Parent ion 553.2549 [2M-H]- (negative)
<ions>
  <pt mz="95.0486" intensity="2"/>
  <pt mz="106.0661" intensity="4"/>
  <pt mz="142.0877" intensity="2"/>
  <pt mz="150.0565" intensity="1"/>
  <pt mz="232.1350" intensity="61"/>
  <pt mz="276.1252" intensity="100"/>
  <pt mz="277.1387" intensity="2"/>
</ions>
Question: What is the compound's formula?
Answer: C15H19NO4
Question: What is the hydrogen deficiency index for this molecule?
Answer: 7
Question: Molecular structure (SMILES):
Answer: Cc1ccc(C(=O)O)cc1NC(=O)CC1CCOCC1
Question: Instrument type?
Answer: Bruker timsTOF Pro 2
Question: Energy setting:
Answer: 20/40/60 eV combined
Question: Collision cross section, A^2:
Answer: 238.9
